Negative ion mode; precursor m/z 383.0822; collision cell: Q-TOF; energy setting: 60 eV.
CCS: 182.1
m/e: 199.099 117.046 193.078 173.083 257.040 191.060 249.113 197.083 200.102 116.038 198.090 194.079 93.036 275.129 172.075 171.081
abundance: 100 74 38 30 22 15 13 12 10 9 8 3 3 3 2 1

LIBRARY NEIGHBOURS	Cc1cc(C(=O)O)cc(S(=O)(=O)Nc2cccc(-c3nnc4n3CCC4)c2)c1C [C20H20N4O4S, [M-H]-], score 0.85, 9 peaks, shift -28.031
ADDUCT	[M-H]-
FORMULA	C18H16N4O4S
FRAGMENTS	199.099 C11H11N4-, 197.083 C11H9N4-, 173.083 C9H9N4-
RDBE	13
SMILES	O=C(O)c1cccc(S(=O)(=O)Nc2cccc(-c3nnc4n3CCC4)c2)c1
